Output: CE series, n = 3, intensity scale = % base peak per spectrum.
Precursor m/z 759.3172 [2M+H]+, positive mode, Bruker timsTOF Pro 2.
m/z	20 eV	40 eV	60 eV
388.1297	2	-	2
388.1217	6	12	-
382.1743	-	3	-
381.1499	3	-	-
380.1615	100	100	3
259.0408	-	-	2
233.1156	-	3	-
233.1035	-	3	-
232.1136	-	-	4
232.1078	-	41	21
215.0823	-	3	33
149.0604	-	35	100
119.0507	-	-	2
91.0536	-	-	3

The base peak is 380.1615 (C21H22N3O4+) when the collision energy is low and 149.0604 (C9H9O2+) when it is high.
Which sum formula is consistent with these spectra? C21H21N3O4. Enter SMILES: CC(NC(=O)CCCc1nc2ccccc2c(=O)[nH]1)c1ccc2c(c1)OCO2. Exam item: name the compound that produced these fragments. N-[1-(1,3-dioxaindan-5-yl)ethyl]-4-(4-oxo-3,4-dihydroquinazolin-2-yl)butanamide.
